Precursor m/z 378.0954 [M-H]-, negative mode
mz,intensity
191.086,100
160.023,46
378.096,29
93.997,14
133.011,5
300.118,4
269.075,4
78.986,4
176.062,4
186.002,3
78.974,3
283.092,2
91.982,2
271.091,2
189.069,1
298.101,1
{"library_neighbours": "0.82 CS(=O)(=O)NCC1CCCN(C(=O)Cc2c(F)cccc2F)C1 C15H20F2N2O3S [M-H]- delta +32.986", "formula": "C17H21N3O3S2", "fragments": "300.118 C16H18N3OS-; 269.075 C15H13N2OS-; 176.062 C6H12N2O2S-; 160.023 C9H6NS-; 93.997 CH4NO2S-; 78.986 CH3O2S-", "smiles": "CS(=O)(=O)NCC1CCCN(C(=O)c2ncsc2-c2ccccc2)C1", "name": "N-{[1-(5-phenyl-1,3-thiazole-4-carbonyl)piperidin-3-yl]methyl}methanesulfonamide", "instrument": "Bruker timsTOF Pro 2", "collision_energy": "40 eV", "ccs": "182.3"}
